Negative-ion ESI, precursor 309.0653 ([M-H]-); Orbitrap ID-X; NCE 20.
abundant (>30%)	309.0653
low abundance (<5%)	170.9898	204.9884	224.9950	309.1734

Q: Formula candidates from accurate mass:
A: C11H17F2N2O2PS (+3.0 ppm), C12H14N4O4S (-3.2 ppm), C16H6N8 (+3.3 ppm), C11H19Cl2F3O2 (+3.7 ppm); 34 CHNOPSFCl formulas within 5 ppm
Q: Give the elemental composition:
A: C12H14N4O4S
Q: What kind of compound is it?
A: Benzenoids > Benzene and substituted derivatives > Benzenesulfonamides
Q: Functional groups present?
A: methoxy; aniline nitrogen; sulfonamide; benzene ring; pyrimidine
Q: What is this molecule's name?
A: sulfadimethoxine
Q: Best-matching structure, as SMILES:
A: COc1cc(NS(=O)(=O)c2ccc(N)cc2)nc(OC)n1
